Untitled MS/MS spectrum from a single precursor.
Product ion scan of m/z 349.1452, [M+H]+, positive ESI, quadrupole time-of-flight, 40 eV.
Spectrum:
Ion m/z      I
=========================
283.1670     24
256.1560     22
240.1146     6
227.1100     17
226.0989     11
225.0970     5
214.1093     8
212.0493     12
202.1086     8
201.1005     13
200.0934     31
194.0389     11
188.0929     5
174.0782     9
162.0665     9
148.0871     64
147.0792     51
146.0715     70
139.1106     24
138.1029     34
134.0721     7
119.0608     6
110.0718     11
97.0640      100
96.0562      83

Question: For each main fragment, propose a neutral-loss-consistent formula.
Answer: 212.0493 C8H10N3O2S+; 194.0389 C8H8N3OS+; 148.0871 C8H10N3+; 146.0715 C8H8N3+; 138.1029 C7H12N3+; 134.0721 C7H8N3+; 110.0718 C5H8N3+; 96.0562 C4H6N3+
Question: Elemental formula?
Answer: C15H20N6O2S
Question: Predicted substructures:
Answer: sulfonamide, pyridine, pyrazole
Question: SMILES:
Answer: CCCCc1cc(NS(=O)(=O)c2cnc3c(c2)c(C)nn3C)[nH]n1
